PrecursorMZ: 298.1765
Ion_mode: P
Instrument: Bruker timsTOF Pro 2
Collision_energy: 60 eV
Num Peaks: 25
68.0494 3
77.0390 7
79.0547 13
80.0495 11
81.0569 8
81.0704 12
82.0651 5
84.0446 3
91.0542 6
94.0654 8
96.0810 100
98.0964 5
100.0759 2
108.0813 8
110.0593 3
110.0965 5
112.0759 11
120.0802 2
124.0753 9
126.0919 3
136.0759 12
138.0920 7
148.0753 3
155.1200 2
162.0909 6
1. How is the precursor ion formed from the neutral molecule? [M+H]+
2. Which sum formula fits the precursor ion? C14H24N3O4+
3. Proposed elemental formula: C14H23N3O4
4. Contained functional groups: amide, alcohol, piperidine
5. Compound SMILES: CNC(=O)CC1(O)CCCN(C(=O)C2CN(C(C)=O)C2)C1
